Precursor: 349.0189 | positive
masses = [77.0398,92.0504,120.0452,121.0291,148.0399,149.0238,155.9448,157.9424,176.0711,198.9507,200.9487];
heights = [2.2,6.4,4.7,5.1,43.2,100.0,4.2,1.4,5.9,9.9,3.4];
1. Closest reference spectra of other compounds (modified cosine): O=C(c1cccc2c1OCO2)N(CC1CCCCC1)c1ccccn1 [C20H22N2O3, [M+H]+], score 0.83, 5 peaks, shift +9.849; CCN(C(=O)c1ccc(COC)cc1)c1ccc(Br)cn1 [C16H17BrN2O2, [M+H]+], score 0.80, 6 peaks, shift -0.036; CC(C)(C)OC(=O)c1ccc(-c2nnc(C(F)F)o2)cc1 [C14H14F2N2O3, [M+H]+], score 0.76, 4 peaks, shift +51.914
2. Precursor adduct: [M+H]+
3. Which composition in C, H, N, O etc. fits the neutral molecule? C15H13BrN2O3
4. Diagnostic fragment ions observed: 77.0398 = phenyl
5. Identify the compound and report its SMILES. CCN(C(=O)c1cccc2c1OCO2)c1ccc(Br)cn1
6. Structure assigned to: N-(5-bromopyridin-2-yl)-N-ethyl-1,3-dioxaindane-4-carboxamide
7. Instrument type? Bruker timsTOF Pro 2
8. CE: 40 eV
9. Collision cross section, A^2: 169.4
